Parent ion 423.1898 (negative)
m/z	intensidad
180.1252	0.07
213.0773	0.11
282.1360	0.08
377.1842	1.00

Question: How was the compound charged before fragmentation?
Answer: [M+HCOO]-
Question: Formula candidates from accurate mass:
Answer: C19H22N8O (-0.2 ppm), C21H25F3N2O (-0.8 ppm), C13H29F3N4O3S (+0.9 ppm), C12H28F2N4O7 (-2.7 ppm); 28 CHNOPSFCl formulas within 5 ppm
Question: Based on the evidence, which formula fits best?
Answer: C19H22N8O
Question: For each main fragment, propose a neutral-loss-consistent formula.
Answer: 377.1842 C19H21N8O-; 282.1360 C15H16N5O-; 213.0773 C11H9N4O-; 180.1252 C8H14N5-
Question: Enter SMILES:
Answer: c1(C)nc(CN2CCN(c3ccc(C(=O)Nc4ccccc4)nn3)CC2)n[nH]1
Question: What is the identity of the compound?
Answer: 6-{4-[(5-methyl-1H-1,2,4-triazol-3-yl)methyl]piperazin-1-yl}-N-phenylpyridazine-3-carboxamide
Question: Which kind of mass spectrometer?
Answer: Orbitrap ID-X
Question: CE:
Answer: NCE 15/20/60 merged
